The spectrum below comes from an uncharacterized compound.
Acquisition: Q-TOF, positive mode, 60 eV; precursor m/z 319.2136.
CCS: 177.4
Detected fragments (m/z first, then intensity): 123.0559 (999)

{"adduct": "[M+H]+", "neutral_mass": "318.2056", "precursor_ion": "C17H27N4O2+", "formula": "C17H26N4O2", "rdbe": "7", "smiles": "Cc1c(C(=O)N2CCC(C(=O)N3CCCCC3)CC2)cnn1C"}
